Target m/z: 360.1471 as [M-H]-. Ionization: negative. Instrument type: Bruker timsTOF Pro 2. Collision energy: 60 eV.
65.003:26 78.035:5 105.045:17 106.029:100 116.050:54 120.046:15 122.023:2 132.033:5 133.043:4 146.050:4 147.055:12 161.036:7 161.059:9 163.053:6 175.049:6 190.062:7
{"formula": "C20H19N5O2", "groups": "amide; benzene ring; pyridine; pyrazole", "smiles": "Cc1cc(C(=O)NCCc2ccn(-c3ccccc3)n2)c2c(C)noc2n1"}
